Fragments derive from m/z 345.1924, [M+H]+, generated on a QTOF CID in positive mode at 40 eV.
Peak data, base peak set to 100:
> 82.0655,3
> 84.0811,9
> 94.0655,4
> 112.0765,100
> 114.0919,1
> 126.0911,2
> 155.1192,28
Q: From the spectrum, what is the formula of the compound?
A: C18H24N4O3
Q: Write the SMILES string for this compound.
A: COc1cc(-c2noc(CN3CC4OCCN(C)C4C3)n2)ccc1C
